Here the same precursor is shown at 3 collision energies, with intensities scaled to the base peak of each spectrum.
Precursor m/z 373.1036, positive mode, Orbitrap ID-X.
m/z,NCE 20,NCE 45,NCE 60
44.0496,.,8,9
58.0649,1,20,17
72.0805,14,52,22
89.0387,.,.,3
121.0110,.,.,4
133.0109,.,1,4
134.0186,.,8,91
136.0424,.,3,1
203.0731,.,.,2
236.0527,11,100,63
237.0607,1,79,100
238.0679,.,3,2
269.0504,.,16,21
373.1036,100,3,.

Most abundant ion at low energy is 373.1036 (C19H21N2O2S2+); at high energy it is 237.0607 (C15H11NS+).
Q: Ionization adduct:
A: [M+H]+
Q: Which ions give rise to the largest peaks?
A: 237.0607 C15H11NS+; 236.0527 C15H10NS+; 72.0805 C4H10N+; 58.0649 C3H8N+
Q: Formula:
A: C19H20N2O2S2
Q: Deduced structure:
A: CCN(CC)S(=O)(=O)c1cccc(-c2csc(-c3ccccc3)n2)c1
Q: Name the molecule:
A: N,N-diethyl-3-(2-phenyl-1,3-thiazol-4-yl)benzenesulfonamide
